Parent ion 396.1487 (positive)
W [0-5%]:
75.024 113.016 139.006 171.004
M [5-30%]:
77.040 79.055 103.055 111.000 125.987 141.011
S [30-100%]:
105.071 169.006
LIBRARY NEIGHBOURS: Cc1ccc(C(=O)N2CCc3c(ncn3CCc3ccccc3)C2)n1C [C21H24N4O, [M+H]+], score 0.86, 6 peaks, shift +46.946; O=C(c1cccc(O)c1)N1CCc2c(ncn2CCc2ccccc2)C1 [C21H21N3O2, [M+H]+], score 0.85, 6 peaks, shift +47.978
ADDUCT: [M+H]+
FORMULA: C22H22ClN3O2
PRECURSOR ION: C22H23ClN3O2+
FRAGMENTS: 169.006 C8H6ClO2+, 105.071 C8H9+, 77.040 C6H5+
SMILES: COc1ccc(C(=O)N2CCc3c(ncn3CCc3ccccc3)C2)cc1Cl
INSTRUMENT: Bruker timsTOF Pro 2
COLLISION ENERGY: 60 eV
CCS: 197.0
